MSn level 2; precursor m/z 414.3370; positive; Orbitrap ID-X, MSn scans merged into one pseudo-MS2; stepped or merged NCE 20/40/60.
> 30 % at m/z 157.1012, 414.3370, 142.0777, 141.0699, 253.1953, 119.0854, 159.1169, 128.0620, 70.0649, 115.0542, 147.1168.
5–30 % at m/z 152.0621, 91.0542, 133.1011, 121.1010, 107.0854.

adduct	[M+H]+
candidate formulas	C27H43NO2 (+0.8 ppm), C17H41F2N7O2 (+1.8 ppm), C24H44FNO3 (-1.9 ppm), C22H44ClN5 (+2.9 ppm); 7 CHNOPSFCl formulas within 5 ppm
formula	C27H43NO2
rdbe	7
smiles	CC1CCC2(NC1)OC1CC3C4CC=C5CC(O)CCC5(C)C4CCC3(C)C1C2C
name	solasodine
